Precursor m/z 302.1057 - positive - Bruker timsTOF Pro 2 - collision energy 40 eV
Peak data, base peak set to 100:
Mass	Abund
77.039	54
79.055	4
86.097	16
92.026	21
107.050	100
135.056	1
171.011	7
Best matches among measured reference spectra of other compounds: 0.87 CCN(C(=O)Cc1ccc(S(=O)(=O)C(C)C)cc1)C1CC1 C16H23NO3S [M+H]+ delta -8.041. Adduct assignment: [M+H]+. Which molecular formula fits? C13H19NO5S. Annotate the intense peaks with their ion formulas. 171.011 C7H7O3S+; 107.050 C7H7O+; 92.026 C6H4O+; 86.097 C5H12N+; 77.039 C6H5+. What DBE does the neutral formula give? 5. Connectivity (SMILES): COc1cccc(S(=O)(=O)N(CC(=O)O)CC(C)C)c1.
